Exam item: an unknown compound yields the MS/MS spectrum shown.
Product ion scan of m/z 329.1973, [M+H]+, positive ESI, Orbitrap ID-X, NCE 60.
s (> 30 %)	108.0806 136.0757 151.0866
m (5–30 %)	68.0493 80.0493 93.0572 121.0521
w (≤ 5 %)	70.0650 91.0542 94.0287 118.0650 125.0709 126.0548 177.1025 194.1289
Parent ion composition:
C18H25N4O2+
Label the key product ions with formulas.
194.1289 C10H16N3O+, 151.0866 C8H11N2O+, 136.0757 C8H10NO+, 121.0521 C7H7NO+, 108.0806 C7H10N+, 93.0572 C6H7N+, 80.0493 C5H6N+, 68.0493 C4H6N+
Loss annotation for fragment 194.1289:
C8H9NO
Candidate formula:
C18H24N4O2
Rings/DBs:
9
Functional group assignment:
amide; methoxy; aniline nitrogen; pyridine; piperazine
Proposed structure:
C1CN(c2cc(OC)ccn2)CCN1C(=O)c1cc[nH]c1C(C)C
